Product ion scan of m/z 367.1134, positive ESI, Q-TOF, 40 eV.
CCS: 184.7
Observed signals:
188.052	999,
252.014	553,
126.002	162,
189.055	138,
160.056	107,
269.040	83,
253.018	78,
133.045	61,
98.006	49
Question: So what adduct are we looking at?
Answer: [M+H]+
Question: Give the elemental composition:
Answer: C17H19FN2O4S
Question: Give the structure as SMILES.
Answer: CC1(NS(=O)(=O)c2cccnc2Oc2ccc(F)cc2)CCOCC1
